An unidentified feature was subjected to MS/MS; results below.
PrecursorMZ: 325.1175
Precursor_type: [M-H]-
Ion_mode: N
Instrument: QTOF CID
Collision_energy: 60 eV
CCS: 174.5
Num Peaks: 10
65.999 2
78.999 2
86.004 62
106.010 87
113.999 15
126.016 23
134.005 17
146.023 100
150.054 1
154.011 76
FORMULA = C16H17F3N2O2
SMILES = Fc1c(NC(=O)CNC(=O)C2(CC=C)CCC2)ccc(F)c1F
